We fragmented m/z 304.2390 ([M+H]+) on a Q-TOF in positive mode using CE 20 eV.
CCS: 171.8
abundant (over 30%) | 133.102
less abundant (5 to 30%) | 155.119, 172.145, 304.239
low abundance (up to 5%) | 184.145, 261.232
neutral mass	303.2311
precursor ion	C18H30N3O+
fragments	172.145 C8H18N3O+; 155.119 C8H15N2O+; 133.102 C10H13+
formula	C18H29N3O
rdbe	6
groups	tertiary amine, urea, benzene ring, pyrrolidine
smiles	Cc1cc(C)c(CNC(=O)N2CCC(CN(C)C)C2)c(C)c1
